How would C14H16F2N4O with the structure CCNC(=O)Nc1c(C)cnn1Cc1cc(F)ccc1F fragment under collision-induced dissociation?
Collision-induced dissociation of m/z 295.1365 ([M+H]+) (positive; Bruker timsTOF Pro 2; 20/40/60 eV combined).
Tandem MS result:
tall, >30%: 127.036 [C7H5F2+]
medium, 5-30%: 101.020, 224.100 [C11H12F2N3+], 250.079 [C12H10F2N3O+], 295.137 [C14H17F2N4O+]
short, <5%: 96.056 [C4H6N3+], 97.064, 107.030 [C7H4F+], 172.094
Collision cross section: 166.5
